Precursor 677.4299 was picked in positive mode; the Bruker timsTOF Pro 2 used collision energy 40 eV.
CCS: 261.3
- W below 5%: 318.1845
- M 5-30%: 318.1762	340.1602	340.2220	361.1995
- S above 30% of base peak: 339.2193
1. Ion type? [2M+H]+
2. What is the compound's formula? C20H26N4O
